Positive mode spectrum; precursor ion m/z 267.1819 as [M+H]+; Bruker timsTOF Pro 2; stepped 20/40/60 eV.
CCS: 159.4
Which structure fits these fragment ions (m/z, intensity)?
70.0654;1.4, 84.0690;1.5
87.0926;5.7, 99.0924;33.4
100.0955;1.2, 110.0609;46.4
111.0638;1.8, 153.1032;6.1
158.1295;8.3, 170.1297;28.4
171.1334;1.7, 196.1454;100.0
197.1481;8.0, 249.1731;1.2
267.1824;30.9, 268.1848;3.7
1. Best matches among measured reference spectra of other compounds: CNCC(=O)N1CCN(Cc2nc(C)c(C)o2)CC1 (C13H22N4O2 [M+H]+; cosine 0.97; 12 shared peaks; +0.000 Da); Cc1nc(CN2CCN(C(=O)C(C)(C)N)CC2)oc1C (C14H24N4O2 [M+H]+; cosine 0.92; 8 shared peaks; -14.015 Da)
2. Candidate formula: C13H22N4O2
3. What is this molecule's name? (2R)-2-amino-1-{4-[(4,5-dimethyl-1,3-oxazol-2-yl)methyl]piperazin-1-yl}propan-1-one
4. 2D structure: Cc1nc(CN2CCN(C(=O)C(C)N)CC2)oc1C
